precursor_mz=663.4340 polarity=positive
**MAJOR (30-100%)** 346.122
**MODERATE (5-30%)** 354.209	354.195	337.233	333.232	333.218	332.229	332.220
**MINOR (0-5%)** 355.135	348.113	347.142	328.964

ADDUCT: [2M+H]+
FORMULA: C20H29NO3
FRAGMENTS: 332.220 C20H30NO3+
INSTRUMENT: Bruker timsTOF Pro 2
COLLISION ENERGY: 20/40/60 eV combined
